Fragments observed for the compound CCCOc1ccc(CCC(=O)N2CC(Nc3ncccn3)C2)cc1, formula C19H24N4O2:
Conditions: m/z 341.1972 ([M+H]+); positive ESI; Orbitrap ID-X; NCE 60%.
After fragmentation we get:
56.049(79) = C3H6N+,96.055(98) = C4H6N3+,97.039(122) = C4H5N2O+,106.040(104) = C5H4N3+,107.049(317) = C7H7O+,108.055(127) = C5H6N3+,120.055(35) = C6H6N3+,122.071(71) = C6H8N3+,134.071(1000) = C7H8N3+,149.096(31) = C10H13O+,151.098(510) = C7H11N4+,152.082(21)
